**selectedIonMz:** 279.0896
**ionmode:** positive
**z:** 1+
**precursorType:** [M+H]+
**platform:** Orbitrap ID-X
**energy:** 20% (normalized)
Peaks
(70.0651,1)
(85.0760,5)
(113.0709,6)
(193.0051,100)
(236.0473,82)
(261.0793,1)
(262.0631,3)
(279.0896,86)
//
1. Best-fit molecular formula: C14H15ClN2O2
2. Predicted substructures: amide, secondary amine, benzene ring, piperazine, furan, aryl chloride
3. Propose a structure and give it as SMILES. Cc1c(C(=O)N2CCNCC2)oc2c(Cl)cccc12
